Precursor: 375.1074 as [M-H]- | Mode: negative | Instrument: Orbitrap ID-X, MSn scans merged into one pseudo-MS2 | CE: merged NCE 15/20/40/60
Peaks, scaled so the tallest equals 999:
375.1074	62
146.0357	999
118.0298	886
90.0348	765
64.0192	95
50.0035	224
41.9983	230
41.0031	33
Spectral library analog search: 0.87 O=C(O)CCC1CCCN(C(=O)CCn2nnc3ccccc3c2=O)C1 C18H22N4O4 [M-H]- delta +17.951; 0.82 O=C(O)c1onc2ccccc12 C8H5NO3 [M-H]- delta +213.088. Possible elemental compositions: C18H15F3N4O2 (-0.1 ppm), C16H26ClN2O2PS (+1.5 ppm), C14H22FN4O3PS (+3.3 ppm); 66 CHNOPSFCl formulas within 5 ppm. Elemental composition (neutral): C18H15F3N4O2. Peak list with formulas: 146.0357 C7H4N3O-, 118.0298 C7H4NO-, 90.0348 C6H4N-, 50.0035 C3N-, 41.9983 CNO-. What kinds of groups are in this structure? amide; benzene ring; trifluoromethyl. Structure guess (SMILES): O=C(CCCn1nnc2ccccc2c1=O)Nc1ccc(C(F)(F)F)cc1.
